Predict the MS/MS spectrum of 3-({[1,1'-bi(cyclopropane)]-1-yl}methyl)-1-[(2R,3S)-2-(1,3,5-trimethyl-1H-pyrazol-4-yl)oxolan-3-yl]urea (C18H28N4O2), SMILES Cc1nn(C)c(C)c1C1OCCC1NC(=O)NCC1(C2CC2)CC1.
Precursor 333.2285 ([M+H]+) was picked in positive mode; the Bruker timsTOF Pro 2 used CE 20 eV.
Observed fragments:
mass/charge:
86.0612 112.1131 129.0668 166.1346 178.1349 179.1187 196.1452 222.1246 223.1448 239.1510 333.2299
RA:
3 3 5 3 5 2 100 8 29 5 16
ann:
[C4H8NO+] [C7H14N+] [C5H9N2O2+] [C9H16N3+] [C10H16N3+] [C10H15N2O+] [C10H18N3O+] [C11H16N3O2+] [C12H19N2O2+] [C11H19N4O2+] [C18H29N4O2+]
CCS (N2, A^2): 185.7
